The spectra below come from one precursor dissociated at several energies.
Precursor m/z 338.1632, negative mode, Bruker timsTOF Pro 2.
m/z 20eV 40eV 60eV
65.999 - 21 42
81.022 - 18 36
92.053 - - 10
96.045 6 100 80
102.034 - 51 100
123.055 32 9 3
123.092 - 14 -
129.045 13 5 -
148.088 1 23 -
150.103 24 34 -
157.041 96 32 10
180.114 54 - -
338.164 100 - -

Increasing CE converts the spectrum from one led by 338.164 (C18H20N5O2-) to one led by 102.034 (C7H4N-).
How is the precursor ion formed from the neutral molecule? [M-H]-
Which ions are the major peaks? 180.114 C9H14N3O-, 157.041 C9H5N2O-, 150.103 C8H12N3-, 148.088 C8H10N3-, 129.045 C8H5N2-, 123.092 C7H11N2-, 123.055 C6H7N2O-, 102.034 C7H4N-
Best-fit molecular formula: C18H21N5O2
Tentative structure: Cn1cc(C2(C)CN(C(=O)NCc3cccc(C#N)c3)CCO2)cn1
Any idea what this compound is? N-[(3-cyanophenyl)methyl]-2-methyl-2-(1-methyl-1H-pyrazol-4-yl)morpholine-4-carboxamide
